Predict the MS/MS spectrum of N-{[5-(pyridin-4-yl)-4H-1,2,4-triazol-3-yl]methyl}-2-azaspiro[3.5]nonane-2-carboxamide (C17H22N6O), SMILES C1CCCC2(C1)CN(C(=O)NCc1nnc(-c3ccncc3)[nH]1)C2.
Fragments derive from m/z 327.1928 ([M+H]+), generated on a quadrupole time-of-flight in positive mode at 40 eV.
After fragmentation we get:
- large, >30%: 131.0610; 202.0730 [C9H8N5O+]
- medium, 5-30%: 105.0453 [C6H5N2+]
- small, <5%: 159.0672 [C8H7N4+]
CCS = 193.0
